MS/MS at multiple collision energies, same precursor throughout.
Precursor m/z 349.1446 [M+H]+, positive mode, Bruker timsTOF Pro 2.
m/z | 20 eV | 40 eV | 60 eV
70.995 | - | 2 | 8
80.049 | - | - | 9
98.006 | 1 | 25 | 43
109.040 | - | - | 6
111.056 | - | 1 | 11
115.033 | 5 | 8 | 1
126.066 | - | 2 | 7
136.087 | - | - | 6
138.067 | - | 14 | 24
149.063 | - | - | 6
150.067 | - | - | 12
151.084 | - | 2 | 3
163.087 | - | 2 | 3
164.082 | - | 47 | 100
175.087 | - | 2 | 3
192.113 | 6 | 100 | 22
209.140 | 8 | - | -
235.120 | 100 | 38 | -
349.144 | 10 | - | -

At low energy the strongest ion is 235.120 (C11H15N4O2+), but at high energy 164.082 (C8H10N3O+) outgrows it.
{"fragments": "235.120 C11H15N4O2+; 192.113 C10H14N3O+; 164.082 C8H10N3O+; 150.067 C7H8N3O+; 138.067 C6H8N3O+; 111.056 C5H7N2O+; 98.006 C4H4NS+", "formula": "C15H20N6O2S", "smiles": "Cn1ccnc(N2CCCC(NC(=O)NCc3cscn3)C2)c1=O"}
